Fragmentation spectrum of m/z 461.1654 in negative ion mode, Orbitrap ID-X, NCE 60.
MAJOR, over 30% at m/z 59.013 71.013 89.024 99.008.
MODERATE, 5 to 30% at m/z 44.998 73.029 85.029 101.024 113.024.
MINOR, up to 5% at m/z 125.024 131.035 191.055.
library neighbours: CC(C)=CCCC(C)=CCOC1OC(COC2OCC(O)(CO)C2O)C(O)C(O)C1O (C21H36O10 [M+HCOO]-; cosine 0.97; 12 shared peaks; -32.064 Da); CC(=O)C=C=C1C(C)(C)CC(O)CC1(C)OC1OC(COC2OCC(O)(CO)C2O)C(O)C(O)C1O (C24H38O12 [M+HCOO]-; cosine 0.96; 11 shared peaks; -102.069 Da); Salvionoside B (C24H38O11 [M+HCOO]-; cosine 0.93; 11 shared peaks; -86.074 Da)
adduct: [M+HCOO]-
formula: C19H28O10
precursor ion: C20H29O12-
class: Organooxygen compounds / Carbohydrates and carbohydrate conjugates
np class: Shikimates and Phenylpropanoids / Phenylethanoids (C6-C2)
smiles: OCC1(O)COC(OCC2OC(OCCc3ccccc3)C(O)C(O)C2O)C1O
name: Icariside D1
reported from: Atractylodes lancea, Atractylodes japonica, Helichrysum arenarium
